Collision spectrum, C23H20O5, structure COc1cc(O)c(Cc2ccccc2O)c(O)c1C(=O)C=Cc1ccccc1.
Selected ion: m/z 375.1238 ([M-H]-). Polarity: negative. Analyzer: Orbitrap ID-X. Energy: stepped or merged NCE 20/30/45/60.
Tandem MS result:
269.081 100
375.122 94
93.034 65
281.081 26
254.057 14
226.063 12
238.063 11
122.001 10
